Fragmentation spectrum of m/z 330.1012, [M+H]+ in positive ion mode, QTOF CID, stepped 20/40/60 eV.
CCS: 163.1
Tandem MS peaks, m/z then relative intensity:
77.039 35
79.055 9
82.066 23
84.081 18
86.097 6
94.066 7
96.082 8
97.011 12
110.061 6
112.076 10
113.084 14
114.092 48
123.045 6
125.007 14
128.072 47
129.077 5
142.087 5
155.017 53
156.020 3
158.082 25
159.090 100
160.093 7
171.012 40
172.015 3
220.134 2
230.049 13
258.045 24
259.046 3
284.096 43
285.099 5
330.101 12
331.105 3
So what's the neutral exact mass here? 329.0933. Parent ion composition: C14H20NO6S+. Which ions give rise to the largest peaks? 284.096 C13H18NO4S+; 159.090 C7H13NO3+; 155.017 C7H7O2S+; 128.072 C6H10NO2+; 114.092 C6H12NO+. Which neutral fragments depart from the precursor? CH2O2 (formic acid (or H2O + CO)) to 284.096. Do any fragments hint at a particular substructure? 77.039 = phenyl. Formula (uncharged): C14H19NO6S. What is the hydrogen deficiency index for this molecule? 6. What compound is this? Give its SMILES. COc1ccccc1S(=O)(=O)N1CC(C)(C)OCC1C(=O)O.
